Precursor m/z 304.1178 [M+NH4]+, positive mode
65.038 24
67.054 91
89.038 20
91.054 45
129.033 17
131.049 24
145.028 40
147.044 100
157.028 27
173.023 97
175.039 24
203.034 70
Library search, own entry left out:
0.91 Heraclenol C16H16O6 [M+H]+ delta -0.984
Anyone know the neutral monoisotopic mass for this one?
286.0841
Formula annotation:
C16H14O5
Product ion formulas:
203.034 C11H7O4+, 173.023 C10H5O3+, 67.054 C5H7+
Ontology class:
Coumarins and derivatives / Furanocoumarins
2D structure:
CC1(C)OC1COc1c2occc2cc2ccc(=O)oc12
Molecule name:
Heraclenin
Documented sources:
Prangos uloptera, Ammi majus and others
Instrument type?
Orbitrap ID-X
Energy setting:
60% (normalized)
